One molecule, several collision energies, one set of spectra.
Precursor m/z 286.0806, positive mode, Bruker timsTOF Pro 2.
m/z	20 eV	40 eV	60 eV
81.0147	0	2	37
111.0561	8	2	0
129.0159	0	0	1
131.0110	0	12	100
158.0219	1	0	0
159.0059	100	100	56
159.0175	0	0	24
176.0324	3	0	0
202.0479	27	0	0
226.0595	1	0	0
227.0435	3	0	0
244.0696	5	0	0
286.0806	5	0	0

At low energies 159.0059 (C7H2F3O+) dominates the spectrum; 131.0110 (C6H2F3+) does so at high energies.
{"adduct": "[M+H]+", "formula": "C12H10F3N3O2", "smiles": "Cc1nc(C(C)NC(=O)c2c(F)ccc(F)c2F)no1", "name": "2,3,6-trifluoro-N-[1-(5-methyl-1,2,4-oxadiazol-3-yl)ethyl]benzamide"}
